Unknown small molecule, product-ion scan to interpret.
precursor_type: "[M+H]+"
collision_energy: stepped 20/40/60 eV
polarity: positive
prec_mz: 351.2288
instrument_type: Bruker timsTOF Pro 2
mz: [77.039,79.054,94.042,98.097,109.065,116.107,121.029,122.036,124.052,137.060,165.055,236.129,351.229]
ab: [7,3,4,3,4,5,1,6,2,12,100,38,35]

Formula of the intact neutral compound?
C19H30N2O4
Resolved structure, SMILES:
COc1ccc(C(=O)NCC(C)(C)N2CC(C)OC(C)C2)cc1OC
